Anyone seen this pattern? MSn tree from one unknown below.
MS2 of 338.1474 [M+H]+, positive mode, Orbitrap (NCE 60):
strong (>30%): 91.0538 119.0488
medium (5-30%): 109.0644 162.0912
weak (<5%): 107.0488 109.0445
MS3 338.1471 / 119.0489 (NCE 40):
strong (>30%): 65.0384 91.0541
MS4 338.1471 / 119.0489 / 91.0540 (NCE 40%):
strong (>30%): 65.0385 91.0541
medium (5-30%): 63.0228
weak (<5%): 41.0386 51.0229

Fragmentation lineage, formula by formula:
C17H19F3N3O+, minus C9H12F3N3 gives C8H7O+, minus CO gives C7H7+
{"formula": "C17H18F3N3O", "smiles": "c1(C(=O)NCCn2nc(C(F)(F)F)cc2C2CC2)ccccc1C"}
